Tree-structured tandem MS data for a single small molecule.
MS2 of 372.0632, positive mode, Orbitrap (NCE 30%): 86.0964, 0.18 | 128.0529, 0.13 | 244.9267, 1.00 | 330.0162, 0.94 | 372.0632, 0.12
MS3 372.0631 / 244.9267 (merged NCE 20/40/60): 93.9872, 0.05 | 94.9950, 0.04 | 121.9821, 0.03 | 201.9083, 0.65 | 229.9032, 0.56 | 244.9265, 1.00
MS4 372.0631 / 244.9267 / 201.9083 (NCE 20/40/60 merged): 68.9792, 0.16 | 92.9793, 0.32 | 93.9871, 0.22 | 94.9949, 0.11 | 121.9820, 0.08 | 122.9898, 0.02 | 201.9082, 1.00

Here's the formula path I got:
C16H23BrNO2S+, minus C8H17N gives C8H6BrO2S+, minus C2H3O gives C6H3BrOS+
- Which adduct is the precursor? [M+H]+
- Formula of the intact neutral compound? C16H22BrNO2S
- Name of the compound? (3-bromo-5-methoxy-4-propan-2-yloxyphenyl)-piperidin-1-ylmethanethione
- Give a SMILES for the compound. COc1cc(C(=S)N2CCCCC2)cc(Br)c1OC(C)C
